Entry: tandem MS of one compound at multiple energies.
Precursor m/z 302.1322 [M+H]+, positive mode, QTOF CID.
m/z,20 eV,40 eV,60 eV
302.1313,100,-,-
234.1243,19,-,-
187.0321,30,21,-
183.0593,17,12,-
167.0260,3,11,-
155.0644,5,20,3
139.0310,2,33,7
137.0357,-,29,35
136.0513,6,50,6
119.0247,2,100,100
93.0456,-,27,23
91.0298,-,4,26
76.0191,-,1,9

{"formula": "C13H17F2N3O3", "smiles": "CC1(C)OCCC1NC(=O)Nc1ccc(OC(F)F)nc1"}
